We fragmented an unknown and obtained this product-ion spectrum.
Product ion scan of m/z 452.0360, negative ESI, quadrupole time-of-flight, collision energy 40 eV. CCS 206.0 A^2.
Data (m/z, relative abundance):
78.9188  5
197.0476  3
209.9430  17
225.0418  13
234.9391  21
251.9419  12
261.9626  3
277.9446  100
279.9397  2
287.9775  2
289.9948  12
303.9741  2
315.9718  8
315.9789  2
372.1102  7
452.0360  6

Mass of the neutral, [M-H]- basis: 452.0360 + 1.0073 = 453.0433 Da
Elemental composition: C20H16BrN5O3, -0.8 ppm, RDBE 15.
What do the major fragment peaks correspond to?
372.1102 C20H14N5O3-, loss of hydrogen bromide (BrH)
315.9718 C13H7BrN3O2-, loss of C7H8N2O
225.0418 C11H5N4O2-, loss of C9H10BrNO
78.9188 Br-, loss of C20H15N5O3; bromide
Substructures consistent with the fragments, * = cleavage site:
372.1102 *c1cc(-c2nc(C3CCC(=O)N(c4ccccc4)C3)no2)c2[nH]c(=O)[nH]c2c1
We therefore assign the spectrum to O=C1CCC(c2noc(-c3cc(Br)cc4[nH]c(=O)[nH]c34)n2)CN1c1ccccc1, a compound of formula C20H16BrN5O3.
